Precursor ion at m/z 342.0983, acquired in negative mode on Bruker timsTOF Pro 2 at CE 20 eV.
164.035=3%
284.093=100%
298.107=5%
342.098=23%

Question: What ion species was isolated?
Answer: [M-H]-
Question: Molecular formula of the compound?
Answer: C18H17NO6
Question: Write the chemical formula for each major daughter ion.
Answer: 298.107 C17H16NO4-; 284.093 C16H14NO4-
Question: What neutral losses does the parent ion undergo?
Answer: CO2 (carbon dioxide) to 298.107
Question: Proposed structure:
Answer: O=C(O)COc1ccc(CCNC(=O)c2ccc3c(c2)OCO3)cc1
